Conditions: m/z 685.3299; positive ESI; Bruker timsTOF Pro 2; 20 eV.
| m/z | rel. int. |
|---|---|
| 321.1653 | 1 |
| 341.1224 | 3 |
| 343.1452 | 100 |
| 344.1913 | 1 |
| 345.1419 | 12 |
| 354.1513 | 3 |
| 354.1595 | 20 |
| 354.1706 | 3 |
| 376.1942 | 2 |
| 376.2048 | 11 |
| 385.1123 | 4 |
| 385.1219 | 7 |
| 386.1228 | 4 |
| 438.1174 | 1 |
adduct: [2M+Na]+
formula: C18H22FN3O2
precursor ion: C36H44F2N6NaO4+
